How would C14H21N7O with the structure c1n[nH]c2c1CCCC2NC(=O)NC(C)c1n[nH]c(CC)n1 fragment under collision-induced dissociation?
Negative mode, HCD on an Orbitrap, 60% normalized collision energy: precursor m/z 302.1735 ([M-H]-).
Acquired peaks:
(139.0983, 100) = C6H11N4-
(41.0140, 19) = CHN2-
(96.0561, 13) = C4H6N3-
(122.0718, 11) = C6H8N3-
(41.9981, 2) = CNO-
